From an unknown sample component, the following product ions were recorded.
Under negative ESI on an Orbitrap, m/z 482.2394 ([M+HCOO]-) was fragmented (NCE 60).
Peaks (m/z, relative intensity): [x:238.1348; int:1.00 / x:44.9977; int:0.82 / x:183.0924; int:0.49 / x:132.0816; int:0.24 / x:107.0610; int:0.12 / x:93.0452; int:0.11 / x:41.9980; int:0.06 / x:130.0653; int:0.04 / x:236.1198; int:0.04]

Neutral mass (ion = [M+HCOO]-): 482.2394 - 44.9982 = 437.2412 Da.
formula_candidates=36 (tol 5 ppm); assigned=C24H31N5O3; error=-3.4 ppm; rdbe=12
Given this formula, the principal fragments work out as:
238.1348 C15H16N3-, loss of C10H16N2O5
132.0816 C9H10N-, loss of C16H22N4O5
130.0653 C9H8N-, loss of C16H24N4O5
107.0610 C6H7N2-, loss of C19H25N3O5
93.0452 C5H5N2-, loss of C20H27N3O5
44.9977 CHO2-, loss of C24H31N5O3
41.9980 CNO-, loss of C24H32N4O4; cyanate
Suggested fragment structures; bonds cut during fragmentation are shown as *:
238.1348 *c1ccnc(N2CCNC(c3ccccc3)C2)c1
Matched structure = ETHYL 4-[2-(3-PHENYLPIPERAZIN-1-YL)PYRIDINE-4-AMIDO]PIPERIDINE-1-CARBOXYLATE, C24H31N5O3, CCOC(=O)N1CCC(NC(=O)c2ccnc(N3CCNC(c4ccccc4)C3)c2)CC1
